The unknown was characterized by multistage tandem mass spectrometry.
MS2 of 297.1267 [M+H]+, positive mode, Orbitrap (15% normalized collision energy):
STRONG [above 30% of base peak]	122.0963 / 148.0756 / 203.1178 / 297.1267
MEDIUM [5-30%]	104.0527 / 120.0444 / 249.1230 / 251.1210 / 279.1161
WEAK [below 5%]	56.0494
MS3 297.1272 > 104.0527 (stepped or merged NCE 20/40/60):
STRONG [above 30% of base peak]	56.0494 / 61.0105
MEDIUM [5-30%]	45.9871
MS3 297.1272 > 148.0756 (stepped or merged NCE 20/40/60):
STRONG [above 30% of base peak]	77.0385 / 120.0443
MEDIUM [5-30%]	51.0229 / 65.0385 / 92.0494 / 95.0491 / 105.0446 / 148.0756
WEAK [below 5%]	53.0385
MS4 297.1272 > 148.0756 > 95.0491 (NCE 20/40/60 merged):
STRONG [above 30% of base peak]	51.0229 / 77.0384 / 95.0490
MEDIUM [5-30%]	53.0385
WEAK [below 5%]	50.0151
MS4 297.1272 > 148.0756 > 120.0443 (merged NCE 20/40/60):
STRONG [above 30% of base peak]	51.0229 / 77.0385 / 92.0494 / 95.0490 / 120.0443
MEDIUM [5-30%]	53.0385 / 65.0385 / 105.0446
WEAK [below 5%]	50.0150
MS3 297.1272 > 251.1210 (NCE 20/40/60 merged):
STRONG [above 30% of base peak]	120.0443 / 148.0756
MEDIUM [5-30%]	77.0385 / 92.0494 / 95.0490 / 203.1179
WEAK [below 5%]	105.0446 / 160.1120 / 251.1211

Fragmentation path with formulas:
C14H21N2O3S+ -(C10H11NO3)-> C4H10NS+
C14H21N2O3S+ -(C5H11NO2S)-> C9H10NO+ -(C3H3N)-> C6H7O+
C14H21N2O3S+ -(C5H11NO2S)-> C9H10NO+ -(C2H4)-> C7H6NO+
C14H21N2O3S+ -(CH2O2)-> C13H19N2OS+
Question: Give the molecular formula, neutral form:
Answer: C14H20N2O3S
Question: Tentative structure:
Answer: CCN(C(=O)NC(CCSC)C(=O)O)c1ccccc1
